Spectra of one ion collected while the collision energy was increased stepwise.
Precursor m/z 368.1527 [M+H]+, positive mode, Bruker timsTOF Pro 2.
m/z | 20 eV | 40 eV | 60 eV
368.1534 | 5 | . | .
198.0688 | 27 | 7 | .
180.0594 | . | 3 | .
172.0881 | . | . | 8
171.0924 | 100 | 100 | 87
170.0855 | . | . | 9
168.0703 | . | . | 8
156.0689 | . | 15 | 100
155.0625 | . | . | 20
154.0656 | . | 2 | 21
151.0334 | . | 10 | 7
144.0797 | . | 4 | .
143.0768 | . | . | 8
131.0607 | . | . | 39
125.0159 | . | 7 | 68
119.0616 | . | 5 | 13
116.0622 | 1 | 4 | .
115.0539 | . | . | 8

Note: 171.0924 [C11H11N2+] is the top peak at low CE, replaced by 156.0689 [C10H8N2+] once the energy is high.
formula: C21H22ClN3O
smiles: OC(Cc1cccc(Cl)c1)CN1CC=C(c2c[nH]c3ncccc23)CC1
name: 1-(3-chlorophenyl)-3-(4-{1H-pyrrolo[2,3-b]pyridin-3-yl}-1,2,3,6-tetrahydropyridin-1-yl)propan-2-ol
